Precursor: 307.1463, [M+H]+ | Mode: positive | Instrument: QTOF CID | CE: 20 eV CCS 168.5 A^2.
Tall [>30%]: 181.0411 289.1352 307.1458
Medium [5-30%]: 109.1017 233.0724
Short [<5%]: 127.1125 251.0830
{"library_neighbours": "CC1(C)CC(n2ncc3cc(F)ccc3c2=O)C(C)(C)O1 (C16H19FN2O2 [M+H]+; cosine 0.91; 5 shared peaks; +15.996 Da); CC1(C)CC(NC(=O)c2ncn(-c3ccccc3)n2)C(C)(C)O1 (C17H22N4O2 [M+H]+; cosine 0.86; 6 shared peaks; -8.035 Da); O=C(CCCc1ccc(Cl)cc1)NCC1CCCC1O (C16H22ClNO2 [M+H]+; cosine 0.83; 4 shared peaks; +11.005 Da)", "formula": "C16H19FN2O3", "precursor_ion": "C16H20FN2O3+", "fragments": "289.1352 C16H18FN2O2+, 251.0830 C12H12FN2O3+, 233.0724 C12H10FN2O2+, 181.0411 C8H6FN2O2+, 109.1017 C8H13+", "name": "8-fluoro-5-hydroxy-2-(2,2,5,5-tetramethyloxolan-3-yl)-1,2-dihydrophthalazin-1-one", "smiles": "CC1(C)CC(n2ncc3c(O)ccc(F)c3c2=O)C(C)(C)O1"}
